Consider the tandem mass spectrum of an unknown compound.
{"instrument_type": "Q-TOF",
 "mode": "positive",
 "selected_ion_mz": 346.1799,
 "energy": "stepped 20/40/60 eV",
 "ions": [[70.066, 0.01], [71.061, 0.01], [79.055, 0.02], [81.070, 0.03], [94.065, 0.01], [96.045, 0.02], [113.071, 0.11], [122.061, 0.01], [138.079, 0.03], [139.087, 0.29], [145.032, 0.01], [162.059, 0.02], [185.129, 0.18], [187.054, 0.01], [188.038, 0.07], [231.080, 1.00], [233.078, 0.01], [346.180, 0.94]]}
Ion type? [M+H]+
Neutral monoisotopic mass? 345.1722
Elemental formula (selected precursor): C15H28N3O4S+
Key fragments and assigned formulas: 231.080 C9H15N2O3S+, 188.038 C7H10NO3S+, 185.129 C9H17N2O2+, 139.087 C7H11N2O+, 113.071 C5H9N2O+
Assignment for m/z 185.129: C9H17N2O2+
What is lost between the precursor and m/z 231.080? C6H13NO
Neutral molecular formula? C15H27N3O4S
Ring/double-bond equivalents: 4
Functional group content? tertiary amine; urea; morpholine; pyrrolidine
Putative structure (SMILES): CC1(C)COCCN1CCNC(=O)N1CC2CCS(=O)(=O)C2C1
